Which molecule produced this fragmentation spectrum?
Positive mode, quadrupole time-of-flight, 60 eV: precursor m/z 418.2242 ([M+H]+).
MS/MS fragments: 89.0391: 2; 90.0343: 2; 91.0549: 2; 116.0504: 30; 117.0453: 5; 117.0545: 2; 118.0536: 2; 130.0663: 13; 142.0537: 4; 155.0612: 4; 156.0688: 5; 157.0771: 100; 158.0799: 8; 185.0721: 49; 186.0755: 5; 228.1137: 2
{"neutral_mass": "417.2165", "formula": "C24H27N5O2", "groups": "amide, tertiary amine, benzene ring, piperazine, pyrazole", "name": "N-benzyl-2-{4-[3-(3-methyl-1H-pyrazol-1-yl)benzoyl]piperazin-1-yl}acetamide", "smiles": "Cc1ccn(-c2cccc(C(=O)N3CCN(CC(=O)NCc4ccccc4)CC3)c2)n1"}
